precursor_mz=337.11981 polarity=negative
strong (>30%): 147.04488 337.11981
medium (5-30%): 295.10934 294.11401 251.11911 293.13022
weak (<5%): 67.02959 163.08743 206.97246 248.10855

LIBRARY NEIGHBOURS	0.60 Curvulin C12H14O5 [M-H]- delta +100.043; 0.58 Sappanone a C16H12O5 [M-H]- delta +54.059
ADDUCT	[M-H]-
NEUTRAL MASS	338.1267
CANDIDATE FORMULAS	C12H23F4O4P (+0.2 ppm), C19H18N2O4 (+1.3 ppm), C13H24Cl2N4O2 (-1.6 ppm), C17H23FN2S2 (-4.7 ppm); 33 CHNOPSFCl formulas within 5 ppm
FORMULA	C19H18N2O4
RDBE	12
GROUPS	lactone, amide, benzene ring
SMILES	CCC(=O)Nc1ccc(NC(=O)CC2OC(=O)c3ccccc32)cc1
INSTRUMENT	Orbitrap ID-X
COLLISION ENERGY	20% (normalized)
